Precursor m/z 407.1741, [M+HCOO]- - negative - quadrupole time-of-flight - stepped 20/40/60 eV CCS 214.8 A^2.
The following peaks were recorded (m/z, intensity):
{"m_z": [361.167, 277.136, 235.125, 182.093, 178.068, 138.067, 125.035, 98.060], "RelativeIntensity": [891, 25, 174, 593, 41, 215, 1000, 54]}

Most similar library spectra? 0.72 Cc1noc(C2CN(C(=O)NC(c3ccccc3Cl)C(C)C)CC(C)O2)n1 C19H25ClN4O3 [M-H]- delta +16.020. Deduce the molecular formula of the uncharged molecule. C18H23FN4O3. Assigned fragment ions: 361.167 C18H22FN4O3-, 235.125 C13H16FN2O-, 182.093 C8H12N3O2-, 138.067 C6H8N3O-, 125.035 C5H5N2O2-. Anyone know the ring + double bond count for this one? 9. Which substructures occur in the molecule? urea, benzene ring, morpholine, aryl fluoride. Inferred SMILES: Cc1noc(C2CN(C(=O)NC(C)c3ccc(F)c(C)c3)CC(C)O2)n1.
